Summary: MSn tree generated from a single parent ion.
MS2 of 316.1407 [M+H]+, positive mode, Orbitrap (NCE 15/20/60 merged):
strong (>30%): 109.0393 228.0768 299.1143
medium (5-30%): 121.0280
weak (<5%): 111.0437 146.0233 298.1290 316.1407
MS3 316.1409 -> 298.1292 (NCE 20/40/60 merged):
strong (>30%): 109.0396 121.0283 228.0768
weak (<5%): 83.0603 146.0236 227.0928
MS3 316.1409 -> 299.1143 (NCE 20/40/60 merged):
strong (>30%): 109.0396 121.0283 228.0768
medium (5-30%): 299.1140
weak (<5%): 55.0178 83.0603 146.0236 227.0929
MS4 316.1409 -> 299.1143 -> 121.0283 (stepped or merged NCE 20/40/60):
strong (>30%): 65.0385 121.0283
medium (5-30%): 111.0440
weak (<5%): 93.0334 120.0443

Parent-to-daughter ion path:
C15H18N5O3+ -(H2O)-> C15H16N5O2+
C15H18N5O3+ -(H3N)-> C15H15N4O3+
- Formula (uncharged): C15H17N5O3
- Elucidated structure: NC(=O)CCNC(=O)c1ccc(NC(=O)c2ccnn2C)cc1
